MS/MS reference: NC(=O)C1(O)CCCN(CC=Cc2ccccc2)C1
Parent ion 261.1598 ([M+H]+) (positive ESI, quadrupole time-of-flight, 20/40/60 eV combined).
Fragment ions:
strong (>30%): 115.0545 [C9H7+] 117.0701 [C9H9+]
medium (5-30%): 91.0541 [C7H7+] 261.1601 [C15H21N2O2+]
Ion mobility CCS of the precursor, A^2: 164.9
